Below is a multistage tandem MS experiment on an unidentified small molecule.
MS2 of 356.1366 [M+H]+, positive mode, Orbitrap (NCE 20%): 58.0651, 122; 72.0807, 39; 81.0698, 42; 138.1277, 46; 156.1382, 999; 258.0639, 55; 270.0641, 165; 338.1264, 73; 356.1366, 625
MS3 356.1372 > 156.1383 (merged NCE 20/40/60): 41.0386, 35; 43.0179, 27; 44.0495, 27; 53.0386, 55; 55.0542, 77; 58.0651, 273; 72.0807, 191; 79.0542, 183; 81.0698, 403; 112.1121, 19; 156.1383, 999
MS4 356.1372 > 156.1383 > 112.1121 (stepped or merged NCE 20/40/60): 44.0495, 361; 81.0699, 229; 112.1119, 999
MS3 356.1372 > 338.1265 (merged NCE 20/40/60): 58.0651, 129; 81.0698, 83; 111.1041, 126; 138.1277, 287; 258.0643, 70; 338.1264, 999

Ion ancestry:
C16H23ClN3O4+ -(C7H5ClN2O3)-> C9H18NO+ -(C2H4O)-> C7H14N+
C16H23ClN3O4+ -(H2O)-> C16H21ClN3O3+
{"formula": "C16H22ClN3O4", "smiles": "CC(C(=O)Nc1cc([N+](=O)[O-])ccc1Cl)N(C)CC1CCCC1O"}
